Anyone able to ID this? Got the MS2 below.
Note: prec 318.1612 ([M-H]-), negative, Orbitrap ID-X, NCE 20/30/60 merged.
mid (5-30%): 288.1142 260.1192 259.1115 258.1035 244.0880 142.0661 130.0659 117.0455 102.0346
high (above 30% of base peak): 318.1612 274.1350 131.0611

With [M-H]- as the ion type, we get M = 318.1612 + 1.0073 = 319.1685.
With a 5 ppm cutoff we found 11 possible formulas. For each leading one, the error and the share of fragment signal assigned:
C20H21N3O 0.0 ppm, 97%
C10H19F2N9O +1.3 ppm, 95%
C15H21F4N3 +4.1 ppm, 92%
Formula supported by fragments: C20H21N3O, 0.0 ppm, RDBE 12.
Main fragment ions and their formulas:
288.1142 C18H14N3O-, loss of C2H6
274.1350 C18H16N3-, loss of C2H4O
260.1192 C17H14N3-, loss of C3H6O
258.1035 C17H12N3-, loss of C3H8O
244.0880 C16H10N3-, loss of C4H10O
131.0611 C8H7N2-, loss of C12H13NO
130.0659 C9H8N-, loss of C11H12N2O
117.0455 C7H5N2-, loss of C13H15NO
102.0346 C7H4N-, loss of C13H16N2O
Note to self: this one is Cc1[nH]c2ccccc2c1Cc1nc2ccccc2n1CC(C)O, C20H21N3O.
